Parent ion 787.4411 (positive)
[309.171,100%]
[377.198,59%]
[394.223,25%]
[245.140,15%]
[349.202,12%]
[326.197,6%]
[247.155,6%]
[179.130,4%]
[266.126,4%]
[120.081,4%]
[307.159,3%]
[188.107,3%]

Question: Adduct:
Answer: [2M+H]+
Question: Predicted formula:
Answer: C22H27N5O2
Question: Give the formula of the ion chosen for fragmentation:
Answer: C44H55N10O4+
Question: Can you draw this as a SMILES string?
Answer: Cc1ccccc1C(N)C(=O)Nc1ccc(N2CCN(C(=O)C3CC3)CC2)nc1
Question: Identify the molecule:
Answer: 2-amino-N-[6-(4-cyclopropanecarbonylpiperazin-1-yl)pyridin-3-yl]-2-(2-methylphenyl)acetamide
Question: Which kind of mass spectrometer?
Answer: Bruker timsTOF Pro 2
Question: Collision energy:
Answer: 60 eV
Question: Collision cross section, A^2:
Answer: 278.9
